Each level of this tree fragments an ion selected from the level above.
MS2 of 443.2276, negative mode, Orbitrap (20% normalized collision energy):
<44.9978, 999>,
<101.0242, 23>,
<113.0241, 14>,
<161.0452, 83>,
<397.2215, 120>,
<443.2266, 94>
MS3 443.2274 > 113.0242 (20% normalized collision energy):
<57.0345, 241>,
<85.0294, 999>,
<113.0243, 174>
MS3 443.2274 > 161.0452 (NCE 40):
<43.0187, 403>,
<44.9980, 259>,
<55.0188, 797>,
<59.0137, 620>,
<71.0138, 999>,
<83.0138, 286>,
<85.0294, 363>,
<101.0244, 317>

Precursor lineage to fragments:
C22H35O9- -(C17H30O6)-> C5H5O3-
C22H35O9- -(C16H26O4)-> C6H9O5-
1. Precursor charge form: [M+HCOO]-
2. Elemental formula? C21H34O7
3. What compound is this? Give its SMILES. CC1=CC2C(CC1OC1OC(CO)C(O)C(O)C1O)C(C)CC(=O)C2C(C)C
